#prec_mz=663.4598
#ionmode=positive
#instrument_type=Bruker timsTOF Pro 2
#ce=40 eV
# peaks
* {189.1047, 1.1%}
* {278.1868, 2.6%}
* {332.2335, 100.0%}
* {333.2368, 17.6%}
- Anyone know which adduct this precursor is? [2M+H]+
- What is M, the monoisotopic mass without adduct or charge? 331.2260
- Calculated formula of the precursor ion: C38H59N6O4+
- What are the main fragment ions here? 332.2335 C19H30N3O2+
- Deduce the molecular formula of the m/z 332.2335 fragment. C19H30N3O2+
- Formula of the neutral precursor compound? C19H29N3O2
- Count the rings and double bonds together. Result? 7
- Assigned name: 1-{2-[(cyclopropylmethyl)(methyl)amino]pyridine-4-carbonyl}-2,2,4,4-tetramethylpyrrolidin-3-ol
- Structure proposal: CN(CC1CC1)c1cc(C(=O)N2CC(C)(C)C(O)C2(C)C)ccn1
